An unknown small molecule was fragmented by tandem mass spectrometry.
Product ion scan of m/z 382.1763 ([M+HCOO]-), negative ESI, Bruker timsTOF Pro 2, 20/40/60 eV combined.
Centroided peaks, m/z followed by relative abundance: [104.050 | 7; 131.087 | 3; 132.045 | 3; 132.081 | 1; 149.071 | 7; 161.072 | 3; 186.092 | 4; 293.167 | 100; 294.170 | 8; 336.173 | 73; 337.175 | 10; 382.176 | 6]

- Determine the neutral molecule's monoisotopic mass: 337.1790
- Which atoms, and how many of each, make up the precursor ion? C21H24N3O4-
- Formula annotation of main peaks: 336.173 C20H22N3O2-; 293.167 C19H21N2O-; 104.050 C7H6N-
- Interpret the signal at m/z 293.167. C19H21N2O-
- Which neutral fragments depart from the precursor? CH2O2 (formic acid from the adduct) to 336.173
- So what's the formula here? C20H23N3O2
- In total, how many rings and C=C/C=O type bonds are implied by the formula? 11
- Please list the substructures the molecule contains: amide, urea, benzene ring
- Proposed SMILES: Cc1ccccc1C1(CNC(=O)NC(C(N)=O)c2ccccc2)CC1
